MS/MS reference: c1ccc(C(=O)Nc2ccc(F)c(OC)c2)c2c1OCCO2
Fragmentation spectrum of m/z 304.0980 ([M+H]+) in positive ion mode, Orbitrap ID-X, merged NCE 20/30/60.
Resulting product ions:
m/z,intensidade
163.0388,1.00
304.0978,0.82
107.0124,0.14
107.0487,0.12
137.0595,0.10
79.0538,0.06
121.0280,0.04
135.0437,0.03
